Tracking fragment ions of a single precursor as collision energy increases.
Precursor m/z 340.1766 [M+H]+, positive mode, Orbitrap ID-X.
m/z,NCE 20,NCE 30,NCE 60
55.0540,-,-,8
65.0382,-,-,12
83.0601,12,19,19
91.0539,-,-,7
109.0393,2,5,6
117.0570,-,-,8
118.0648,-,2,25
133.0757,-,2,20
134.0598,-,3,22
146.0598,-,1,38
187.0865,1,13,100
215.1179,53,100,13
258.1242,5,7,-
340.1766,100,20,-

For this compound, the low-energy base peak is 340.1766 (C18H22N5O2+) and the high-energy base peak is 187.0865 (C11H11N2O+).
1. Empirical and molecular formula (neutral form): C18H21N5O2
2. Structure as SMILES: CC(=NNC(=O)c1ccn(C)n1)c1ccc(NC(=O)C2CCC2)cc1
